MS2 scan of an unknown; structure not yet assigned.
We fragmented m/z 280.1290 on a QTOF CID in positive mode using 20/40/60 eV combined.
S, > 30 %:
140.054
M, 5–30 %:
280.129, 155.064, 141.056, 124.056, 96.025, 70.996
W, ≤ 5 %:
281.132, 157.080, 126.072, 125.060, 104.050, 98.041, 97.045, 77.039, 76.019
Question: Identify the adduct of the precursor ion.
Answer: [M+H]+
Question: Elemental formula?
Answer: C14H18FN3S
Question: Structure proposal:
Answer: CC(C)c1nc(CNC(C)c2cncc(F)c2)cs1
Question: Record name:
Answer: [(1S)-1-(5-fluoropyridin-3-yl)ethyl]({[2-(propan-2-yl)-1,3-thiazol-4-yl]methyl})amine
